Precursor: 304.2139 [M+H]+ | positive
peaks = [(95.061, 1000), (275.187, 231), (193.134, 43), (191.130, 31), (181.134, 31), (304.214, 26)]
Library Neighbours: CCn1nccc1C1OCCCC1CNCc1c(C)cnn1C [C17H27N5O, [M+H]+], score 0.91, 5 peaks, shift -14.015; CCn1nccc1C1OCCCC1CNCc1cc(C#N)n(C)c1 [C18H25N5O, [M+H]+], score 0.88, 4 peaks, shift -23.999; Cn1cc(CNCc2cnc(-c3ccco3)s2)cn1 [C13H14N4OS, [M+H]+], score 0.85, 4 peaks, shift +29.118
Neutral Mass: 303.2059
Candidate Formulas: C13H26FN5O2 (-1.4 ppm), C16H25N5O (+2.4 ppm), C15H30ClN3O (-3.7 ppm), C15H29NO5 (+6.8 ppm), C13H29N5OS (-8.8 ppm); 8 CHNOPSFCl formulas within 10 ppm
Formula: C16H25N5O
Fragments: 275.187 C15H23N4O+; 193.134 C11H17N2O+; 181.134 C10H17N2O+; 95.061 C5H7N2+
Groups: secondary amine, pyrazole
Name: {[(2R,3S)-2-(1-ethyl-1H-pyrazol-5-yl)oxan-3-yl]methyl}[(1-methyl-1H-pyrazol-4-yl)methyl]amine
Smiles: CCn1nccc1C1OCCCC1CNCc1cnn(C)c1
Instrument: Bruker timsTOF Pro 2
Collision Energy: stepped 20/40/60 eV
Ccs: 172.2
